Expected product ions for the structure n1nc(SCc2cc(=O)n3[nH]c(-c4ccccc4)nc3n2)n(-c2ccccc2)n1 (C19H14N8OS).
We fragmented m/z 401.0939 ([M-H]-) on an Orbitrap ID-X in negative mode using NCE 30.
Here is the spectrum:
(255.0346, 100.0) (C12H7N4OS-)
(117.0454, 37.5)
(256.0425, 8.9)
(148.0097, 5.0)
(249.0658, 2.1)
